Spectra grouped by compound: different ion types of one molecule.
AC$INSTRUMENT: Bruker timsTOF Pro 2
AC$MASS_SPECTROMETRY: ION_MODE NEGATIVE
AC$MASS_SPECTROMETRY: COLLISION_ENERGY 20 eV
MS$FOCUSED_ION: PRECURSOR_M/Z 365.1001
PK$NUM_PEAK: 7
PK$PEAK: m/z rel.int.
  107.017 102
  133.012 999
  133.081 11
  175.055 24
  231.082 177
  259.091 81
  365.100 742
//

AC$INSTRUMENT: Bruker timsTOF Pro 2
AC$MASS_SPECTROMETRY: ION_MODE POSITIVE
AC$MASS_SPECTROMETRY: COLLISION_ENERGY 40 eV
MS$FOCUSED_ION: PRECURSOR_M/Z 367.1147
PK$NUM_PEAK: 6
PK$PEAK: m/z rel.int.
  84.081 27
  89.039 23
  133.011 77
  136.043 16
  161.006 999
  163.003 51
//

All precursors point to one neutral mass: 366.1074 from 365.1001 as [M-H]-, 366.1074 from 367.1147 as [M+H]+.
Give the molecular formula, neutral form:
C17H22N2O3S2
Assigned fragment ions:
from the [M-H]- precursor, 259.091 C14H15N2OS-, 133.012 C8H5S-, 107.017 C3H7O2S-
Write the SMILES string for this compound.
O=C(NC1CCN(S(=O)(=O)CCC)CC1)c1cc2ccccc2s1
